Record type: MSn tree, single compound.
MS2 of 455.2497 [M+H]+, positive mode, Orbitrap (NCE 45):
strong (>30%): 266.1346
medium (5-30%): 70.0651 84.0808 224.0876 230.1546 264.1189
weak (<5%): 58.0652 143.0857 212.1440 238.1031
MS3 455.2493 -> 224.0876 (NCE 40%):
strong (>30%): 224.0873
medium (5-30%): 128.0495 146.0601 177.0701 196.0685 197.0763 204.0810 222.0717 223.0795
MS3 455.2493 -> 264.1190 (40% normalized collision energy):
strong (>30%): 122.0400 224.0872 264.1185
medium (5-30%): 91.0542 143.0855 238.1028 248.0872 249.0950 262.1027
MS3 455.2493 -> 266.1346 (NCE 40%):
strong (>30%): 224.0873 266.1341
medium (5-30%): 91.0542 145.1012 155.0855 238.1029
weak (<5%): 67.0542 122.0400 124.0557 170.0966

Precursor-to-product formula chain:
C30H32FN2O+ -(C15H21NO)-> C15H11FN+
C30H32FN2O+ -(C12H17NO)-> C18H15FN+
C30H32FN2O+ -(C12H15NO)-> C18H17FN+
Formula: C30H31FN2O
Smiles: Fc1ccc(-n2cc(CCCCN3CCC4(CC3)OCc3ccccc34)c3ccccc32)cc1
Name: Siramesine
